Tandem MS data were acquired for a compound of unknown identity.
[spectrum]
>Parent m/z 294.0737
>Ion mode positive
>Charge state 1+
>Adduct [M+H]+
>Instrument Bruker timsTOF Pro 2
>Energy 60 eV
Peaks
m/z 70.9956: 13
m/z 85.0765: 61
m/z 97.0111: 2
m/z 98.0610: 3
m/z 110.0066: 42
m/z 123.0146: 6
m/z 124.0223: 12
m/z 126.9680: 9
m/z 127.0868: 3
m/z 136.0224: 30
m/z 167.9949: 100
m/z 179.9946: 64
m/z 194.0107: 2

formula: C13H15N3OS2
smiles: O=C1CCN(Cc2cnc(-c3cccs3)s2)CCN1
